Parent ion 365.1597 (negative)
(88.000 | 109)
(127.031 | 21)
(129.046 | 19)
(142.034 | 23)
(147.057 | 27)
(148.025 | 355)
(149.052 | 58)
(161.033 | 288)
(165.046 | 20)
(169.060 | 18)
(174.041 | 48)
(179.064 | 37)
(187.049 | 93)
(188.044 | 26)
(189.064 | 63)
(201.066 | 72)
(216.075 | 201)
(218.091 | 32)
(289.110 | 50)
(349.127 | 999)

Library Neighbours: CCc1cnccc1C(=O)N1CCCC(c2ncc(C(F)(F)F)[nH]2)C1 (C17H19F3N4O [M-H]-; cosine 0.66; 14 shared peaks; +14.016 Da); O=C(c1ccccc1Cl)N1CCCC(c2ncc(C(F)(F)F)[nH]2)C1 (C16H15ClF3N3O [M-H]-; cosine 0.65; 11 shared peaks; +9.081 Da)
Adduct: [M-H]-
Formula: C18H21F3N4O
Fragments: 349.127 C17H16F3N4O-, 161.033 C6H4F3N2-, 148.025 C5H3F3N2-
Name: N,N-dimethyl-4-{3-[5-(trifluoromethyl)-1H-imidazol-2-yl]piperidine-1-carbonyl}aniline
Smiles: CN(C)c1ccc(C(=O)N2CCCC(c3ncc(C(F)(F)F)[nH]3)C2)cc1
Instrument: Bruker timsTOF Pro 2
Collision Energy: 60 eV
Ccs: 197.2
